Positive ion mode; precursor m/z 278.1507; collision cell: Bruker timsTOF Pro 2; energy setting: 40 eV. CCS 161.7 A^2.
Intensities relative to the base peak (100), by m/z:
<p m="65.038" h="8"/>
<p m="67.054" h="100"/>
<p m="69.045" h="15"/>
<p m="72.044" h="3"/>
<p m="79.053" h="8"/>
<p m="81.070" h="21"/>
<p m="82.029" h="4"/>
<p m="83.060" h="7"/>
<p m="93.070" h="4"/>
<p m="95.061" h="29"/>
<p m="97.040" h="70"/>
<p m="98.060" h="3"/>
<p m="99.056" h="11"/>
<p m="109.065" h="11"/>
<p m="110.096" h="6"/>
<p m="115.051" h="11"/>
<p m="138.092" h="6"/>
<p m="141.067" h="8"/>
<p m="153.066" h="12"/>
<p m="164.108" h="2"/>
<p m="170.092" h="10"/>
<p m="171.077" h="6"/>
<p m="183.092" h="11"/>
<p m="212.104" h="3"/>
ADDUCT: [M+H]+
NEUTRAL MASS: 277.1426
FRAGMENTS: 97.040 C4H5N2O+, 95.061 C5H7N2+, 81.070 C6H9+, 69.045 C3H5N2+, 67.054 C5H7+
FORMULA: C14H19N3O3
GROUPS: amide
SMILES: Cc1noc(COC2CN(C(=O)CC3C=CCC3)C2)n1
